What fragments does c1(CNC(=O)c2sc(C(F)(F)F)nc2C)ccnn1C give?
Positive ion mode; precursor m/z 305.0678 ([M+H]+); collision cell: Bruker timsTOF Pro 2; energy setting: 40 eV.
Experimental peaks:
mz,intensity,formula
83.061,4,C4H7N2+
95.061,100,
165.995,3,C5H3F3NS+
193.989,39,C6H3F3NOS+
CCS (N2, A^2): 170.2
